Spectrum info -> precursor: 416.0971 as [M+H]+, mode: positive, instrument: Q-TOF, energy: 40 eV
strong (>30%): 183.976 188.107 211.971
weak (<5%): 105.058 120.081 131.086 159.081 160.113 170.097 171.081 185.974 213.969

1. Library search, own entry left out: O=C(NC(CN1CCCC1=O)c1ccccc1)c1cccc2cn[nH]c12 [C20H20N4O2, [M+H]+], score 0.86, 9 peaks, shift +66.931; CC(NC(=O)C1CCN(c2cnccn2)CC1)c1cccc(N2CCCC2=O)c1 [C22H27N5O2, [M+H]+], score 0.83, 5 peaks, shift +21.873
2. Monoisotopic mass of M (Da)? 415.0895
3. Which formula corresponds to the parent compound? C20H22BrN3O2
4. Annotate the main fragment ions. 211.971 C8H7BrNO+, 188.107 C12H14NO+, 183.976 C7H7BrN+, 170.097 C12H12N+, 160.113 C11H14N+, 120.081 C8H10N+, 105.058 C7H7N+
5. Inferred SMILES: Cc1ccc(Br)c(CC(=O)NC(CN2CCCC2=O)c2ccccc2)n1
